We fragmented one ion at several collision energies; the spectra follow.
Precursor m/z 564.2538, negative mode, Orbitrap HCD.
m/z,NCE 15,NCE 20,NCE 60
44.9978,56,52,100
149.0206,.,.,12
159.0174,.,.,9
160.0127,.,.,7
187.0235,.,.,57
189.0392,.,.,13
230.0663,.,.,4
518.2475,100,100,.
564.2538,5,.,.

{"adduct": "[M+HCOO]-", "fragments": "518.2475 C25H31F3N7O2-; 189.0392 C6H4F3N4-; 187.0235 C6H2F3N4-", "formula": "C25H32F3N7O2", "class": "Organoheterocyclic compounds > Piperidines > Phenylpiperidines", "smiles": "CC(=O)N1CCN(CCOc2ccc(C3CCN(C4=Nn5c(nnc5C(F)(F)F)CC4)CC3)cc2)CC1"}
